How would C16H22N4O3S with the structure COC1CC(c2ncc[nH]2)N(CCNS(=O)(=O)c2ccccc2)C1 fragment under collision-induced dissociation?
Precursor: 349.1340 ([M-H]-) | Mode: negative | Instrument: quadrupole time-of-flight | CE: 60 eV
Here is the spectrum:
156.0124   100% C6H6NO2S- / 92.0513   90% C6H6N- / 117.0456   44% C7H5N2- / 141.0015   44% C6H5O2S- / 107.0620   26% C6H7N2- / 79.9818   13% H2NO2S- / 105.0461   11% C6H5N2- / 78.9735   8% HNO2S- / 119.0601   8% C7H7N2- / 133.0641   7% / 132.0559   7% C7H6N3- / 80.0383   6% C4H4N2- / 106.0535   6% C6H6N2- / 93.0349   5% C6H5O- / 199.0537   4% C8H11N2O2S- / 77.0404   4% C6H5- / 93.0455   3% C5H5N2- / 134.0717   2% C7H8N3- / 63.9627   2% O2S-
Ion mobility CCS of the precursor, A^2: 179.3
